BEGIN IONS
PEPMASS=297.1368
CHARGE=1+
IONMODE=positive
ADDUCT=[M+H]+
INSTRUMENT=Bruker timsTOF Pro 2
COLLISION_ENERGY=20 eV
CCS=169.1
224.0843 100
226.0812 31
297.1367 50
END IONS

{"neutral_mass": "296.1292", "formula": "C15H21ClN2O2", "fragments": "224.0843 C12H15ClNO+", "rdbe": "6", "smiles": "CNC(=O)CCN1CCC(Oc2ccccc2Cl)CC1"}
